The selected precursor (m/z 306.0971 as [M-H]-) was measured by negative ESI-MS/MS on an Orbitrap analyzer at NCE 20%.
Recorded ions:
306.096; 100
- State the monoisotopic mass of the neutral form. 307.1042
- Candidate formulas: C10H17F4NO5 (+0.3 ppm), C16H18FNO2S (+0.5 ppm), C10H18ClN5O4 (-1.2 ppm); 19 CHNOPSFCl formulas within 5 ppm
- Neutral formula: C16H18FNO2S
- Precursor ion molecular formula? C16H17FNO2S-
- RDBE: 8
